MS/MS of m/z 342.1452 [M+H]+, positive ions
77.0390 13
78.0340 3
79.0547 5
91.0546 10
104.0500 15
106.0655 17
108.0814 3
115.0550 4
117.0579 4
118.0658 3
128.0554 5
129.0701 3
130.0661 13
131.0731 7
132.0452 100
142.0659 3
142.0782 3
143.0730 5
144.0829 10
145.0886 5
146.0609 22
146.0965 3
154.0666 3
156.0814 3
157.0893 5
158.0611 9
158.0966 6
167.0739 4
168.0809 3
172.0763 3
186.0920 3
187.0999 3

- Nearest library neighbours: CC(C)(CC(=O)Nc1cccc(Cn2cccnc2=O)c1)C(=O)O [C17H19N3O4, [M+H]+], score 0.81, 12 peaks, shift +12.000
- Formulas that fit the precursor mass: C18H19N3O4 (+1.1 ppm), C15H23ClF3NO2 (+2.9 ppm), C15H26ClF2NOS (-3.7 ppm), C15H29Cl2NOS (+9.5 ppm); 56 CHNOPSFCl formulas within 10 ppm
- From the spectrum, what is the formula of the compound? C18H19N3O4
- Formula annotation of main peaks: 146.0609 C9H8NO+; 132.0452 C8H6NO+; 106.0655 C7H8N+
- Are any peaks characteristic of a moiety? 91.0546 = benzyl/tropylium; 77.0390 = phenyl
- Index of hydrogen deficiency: 11
- Structure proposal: CC1(C)CC1(C(=O)O)C(=O)Nc1cccc(Cn2cccnc2=O)c1
- Instrument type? Bruker timsTOF Pro 2
- CE: 60 eV
- CCS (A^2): 189.6
